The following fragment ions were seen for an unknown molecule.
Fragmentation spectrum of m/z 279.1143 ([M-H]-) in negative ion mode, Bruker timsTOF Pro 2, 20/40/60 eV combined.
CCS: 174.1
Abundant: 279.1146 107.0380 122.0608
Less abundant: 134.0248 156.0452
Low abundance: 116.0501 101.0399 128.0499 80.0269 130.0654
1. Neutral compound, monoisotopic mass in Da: 280.1212
2. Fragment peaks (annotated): 134.0248 C7H4NO2-, 122.0608 C7H8NO-, 107.0380 C6H5NO-
3. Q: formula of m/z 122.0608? C7H8NO-
4. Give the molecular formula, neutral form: C17H16N2O2
5. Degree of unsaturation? 11
6. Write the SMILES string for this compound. C#Cc1cccc(NCC(=O)Nc2cccc(OC)c2)c1
